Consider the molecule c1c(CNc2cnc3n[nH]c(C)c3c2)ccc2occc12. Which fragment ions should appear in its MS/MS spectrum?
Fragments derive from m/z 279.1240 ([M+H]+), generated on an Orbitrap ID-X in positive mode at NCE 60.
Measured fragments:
131.049 (999, C9H7O+), 148.075 (172), 121.064 (131), 103.054 (53, C8H7+), 95.049 (50), 120.056 (39, C6H6N3+), 107.048 (31)
